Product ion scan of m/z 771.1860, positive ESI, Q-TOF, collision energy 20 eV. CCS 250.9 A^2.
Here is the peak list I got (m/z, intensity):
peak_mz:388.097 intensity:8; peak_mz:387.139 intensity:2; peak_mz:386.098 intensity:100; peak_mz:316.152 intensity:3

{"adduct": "[2M+H]+", "neutral_mass": "385.0908", "formula": "C16H17F2N3O4S", "rdbe": "9"}
